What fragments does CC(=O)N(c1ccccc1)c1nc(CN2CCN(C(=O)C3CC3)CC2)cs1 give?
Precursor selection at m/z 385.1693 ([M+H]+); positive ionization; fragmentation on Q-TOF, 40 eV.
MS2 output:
         m/z    Abund [%]
=========================
     128.017           14
     189.049          100
     191.047            5
     231.059            9
CCS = 193.2
